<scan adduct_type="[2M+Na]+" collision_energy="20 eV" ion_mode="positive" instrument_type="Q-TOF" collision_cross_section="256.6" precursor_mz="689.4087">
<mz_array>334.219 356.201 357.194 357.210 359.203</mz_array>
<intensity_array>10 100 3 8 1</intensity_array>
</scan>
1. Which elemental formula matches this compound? C20H28FNO2
2. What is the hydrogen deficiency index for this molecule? 7
